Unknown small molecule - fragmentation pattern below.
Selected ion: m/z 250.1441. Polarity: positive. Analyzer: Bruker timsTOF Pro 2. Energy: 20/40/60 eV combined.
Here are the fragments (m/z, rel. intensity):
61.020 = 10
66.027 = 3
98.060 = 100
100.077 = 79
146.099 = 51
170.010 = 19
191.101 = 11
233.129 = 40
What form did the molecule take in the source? [M+H-NH3]+. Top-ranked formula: C14H22N2O3. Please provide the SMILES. COC1CC(C(N)=O)N(C(=O)CC2=CCCCC2)C1.
